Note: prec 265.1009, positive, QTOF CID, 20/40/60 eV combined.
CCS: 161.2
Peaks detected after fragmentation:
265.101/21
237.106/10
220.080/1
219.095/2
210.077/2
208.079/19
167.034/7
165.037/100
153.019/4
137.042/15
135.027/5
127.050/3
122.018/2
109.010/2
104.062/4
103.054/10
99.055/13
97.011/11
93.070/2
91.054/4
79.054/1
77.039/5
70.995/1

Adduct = [M+H]+
Formula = C13H16N2O2S
Name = 4-(4,5,6,7-tetrahydro-1-benzothiophene-3-carbonyl)piperazin-2-one
Smiles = O=C1CN(C(=O)c2csc3c2CCCC3)CCN1
